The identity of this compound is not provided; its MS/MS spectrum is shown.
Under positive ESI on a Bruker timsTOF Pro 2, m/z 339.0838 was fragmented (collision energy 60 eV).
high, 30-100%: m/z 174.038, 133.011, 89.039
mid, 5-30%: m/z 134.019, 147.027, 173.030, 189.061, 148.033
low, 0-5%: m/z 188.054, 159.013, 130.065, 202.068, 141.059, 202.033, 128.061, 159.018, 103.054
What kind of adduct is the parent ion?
[M+H]+
What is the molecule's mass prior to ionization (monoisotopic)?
338.0759
What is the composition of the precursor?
C15H19N2O3S2+
Interpreted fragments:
202.033 C11H8NOS+; 174.038 C10H8NS+; 130.065 C9H8N+; 89.039 C7H5+
Which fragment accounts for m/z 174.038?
C10H8NS+
If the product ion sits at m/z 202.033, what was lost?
C4H11NO2S
Which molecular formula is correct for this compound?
C15H18N2O3S2
What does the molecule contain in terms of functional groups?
amide; benzene ring; thiazole
What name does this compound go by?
N-(1-methanesulfonylpropan-2-yl)-3-(2-methyl-1,3-thiazol-4-yl)benzamide
Suggested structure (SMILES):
Cc1nc(-c2cccc(C(=O)NC(C)CS(C)(=O)=O)c2)cs1
